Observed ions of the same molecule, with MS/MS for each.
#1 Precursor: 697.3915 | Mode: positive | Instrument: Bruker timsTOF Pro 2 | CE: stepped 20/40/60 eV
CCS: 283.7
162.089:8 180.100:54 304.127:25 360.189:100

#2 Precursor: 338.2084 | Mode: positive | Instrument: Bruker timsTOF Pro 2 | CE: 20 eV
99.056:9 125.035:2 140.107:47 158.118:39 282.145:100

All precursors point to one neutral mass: 337.2011 from 697.3915 as [2M+Na]+, 337.2011 from 338.2084 as [M+H]+.
{"formula": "C17H27N3O4", "fragments": "from the [2M+Na]+ precursor, 360.189 C17H27N3NaO4+, 304.127 C13H19N3NaO4+, 180.100 C8H15NNaO2+, 162.089 C8H13NNaO+", "smiles": "n1oc(C)cc1NC(=O)N1CCCCC1CCC(=O)OC(C)(C)C"}
